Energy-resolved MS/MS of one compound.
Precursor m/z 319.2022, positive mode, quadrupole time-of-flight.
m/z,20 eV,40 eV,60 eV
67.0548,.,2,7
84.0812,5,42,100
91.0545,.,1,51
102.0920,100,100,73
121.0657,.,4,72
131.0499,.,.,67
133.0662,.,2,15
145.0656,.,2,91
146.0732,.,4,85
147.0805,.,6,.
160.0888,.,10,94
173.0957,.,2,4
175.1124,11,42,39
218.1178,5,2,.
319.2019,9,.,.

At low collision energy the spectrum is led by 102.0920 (C5H12NO+); at high energy, 84.0812 (C5H10N+) takes over.
1. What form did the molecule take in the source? [M+H]+
2. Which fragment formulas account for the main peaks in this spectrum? 175.1124 C12H15O+, 160.0888 C11H12O+, 146.0732 C10H10O+, 145.0656 C10H9O+, 133.0662 C9H9O+, 131.0499 C9H7O+, 121.0657 C8H9O+, 102.0920 C5H12NO+
3. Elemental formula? C18H26N2O3
4. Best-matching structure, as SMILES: COc1ccc2c(c1)CCCC2CNC(=O)N(CCO)C1CC1
